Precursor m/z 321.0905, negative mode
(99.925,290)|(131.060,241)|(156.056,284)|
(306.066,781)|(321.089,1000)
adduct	[M-H]-
formula	C18H15ClN4
name	7-chloro-8,10-dimethyl-3-phenyl-5,10-dihydropyridazino[3,4-b]quinoxaline
smiles	Cc1cc2c(cc1Cl)Nc1cc(-c3ccccc3)nnc1N2C
instrument	Orbitrap ID-X
collision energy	NCE 60
